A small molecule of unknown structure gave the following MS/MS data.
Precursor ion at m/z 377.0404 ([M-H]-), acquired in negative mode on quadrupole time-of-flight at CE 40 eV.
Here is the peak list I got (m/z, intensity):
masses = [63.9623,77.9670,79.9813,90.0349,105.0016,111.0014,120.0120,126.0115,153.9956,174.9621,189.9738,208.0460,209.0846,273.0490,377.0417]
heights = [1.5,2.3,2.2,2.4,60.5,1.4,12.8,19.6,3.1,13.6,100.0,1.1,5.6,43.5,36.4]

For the [M-H]- case the neutral comes to 377.0404 + 1.0073 = 378.0477 Da.
Filtering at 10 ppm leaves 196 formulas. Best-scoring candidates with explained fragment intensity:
C12H13ClF2N6O2S -0.1 ppm, 100%
C11H13F2N6O3PS +0.3 ppm, 100%
C14H19ClN2O4S2 +0.5 ppm, 100%
C13H19N2O5PS2 +1.0 ppm, 100%
C10H9F3N8O3S +1.7 ppm, 100%
Coverage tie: C14H19ClN2O4S2 and C13H19N2O5PS2. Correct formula C14H19ClN2O4S2, mass error +0.5 ppm, RDBE 6.
Consistent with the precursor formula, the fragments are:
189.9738 C6H5ClNO2S-, loss of C8H13NO2S
174.9621 C6H4ClO2S-, loss of C8H14N2O2S
153.9956 C6H4NO2S-, loss of C8H14ClNO2S
120.0120 C3H6NO2S-, loss of C11H12ClNO2S
105.0016 C3H5O2S-, loss of C11H13ClN2O2S
Structure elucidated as O=S(=O)(NC1CCCN(S(=O)(=O)C2CC2)C1)c1ccccc1Cl; its formula is C14H19ClN2O4S2.
